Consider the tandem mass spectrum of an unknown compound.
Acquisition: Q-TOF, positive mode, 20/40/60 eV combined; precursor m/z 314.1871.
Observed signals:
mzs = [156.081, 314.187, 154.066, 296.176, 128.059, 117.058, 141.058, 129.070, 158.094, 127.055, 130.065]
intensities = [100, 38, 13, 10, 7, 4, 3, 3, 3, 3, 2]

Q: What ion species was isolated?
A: [M+H]+
Q: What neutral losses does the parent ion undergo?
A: H2O (water) to 296.176
Q: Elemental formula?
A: C18H23N3O2
Q: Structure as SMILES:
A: Cc1cc(CN2CCCC(O)(CC(N)=O)C2)cc2cccnc12
